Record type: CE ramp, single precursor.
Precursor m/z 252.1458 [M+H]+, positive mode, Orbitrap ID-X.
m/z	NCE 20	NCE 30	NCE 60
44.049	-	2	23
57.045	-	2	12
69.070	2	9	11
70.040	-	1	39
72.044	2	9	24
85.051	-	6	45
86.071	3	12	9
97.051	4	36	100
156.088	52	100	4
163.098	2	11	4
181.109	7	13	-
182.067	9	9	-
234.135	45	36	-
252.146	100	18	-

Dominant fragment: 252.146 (C11H18N5O2+) at low energy, 97.051 (C3H5N4+) at high energy.
Neutral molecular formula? C11H17N5O2. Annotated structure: C(=O)(Cn1cnc(NC(=O)CCC2CC2)n1)NC.
